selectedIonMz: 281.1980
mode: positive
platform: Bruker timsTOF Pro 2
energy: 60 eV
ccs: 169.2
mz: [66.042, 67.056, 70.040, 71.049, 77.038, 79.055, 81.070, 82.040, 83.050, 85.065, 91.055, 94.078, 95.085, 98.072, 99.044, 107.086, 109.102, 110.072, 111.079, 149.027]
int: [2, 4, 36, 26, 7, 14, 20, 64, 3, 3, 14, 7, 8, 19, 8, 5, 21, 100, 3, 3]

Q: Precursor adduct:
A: [M+H]+
Q: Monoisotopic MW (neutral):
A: 280.1899
Q: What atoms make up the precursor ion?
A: C14H25N4O2+
Q: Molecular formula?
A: C14H24N4O2
Q: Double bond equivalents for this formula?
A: 5
Q: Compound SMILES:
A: CCn1ncnc1CNC(=O)C1CCCOC1C(C)C
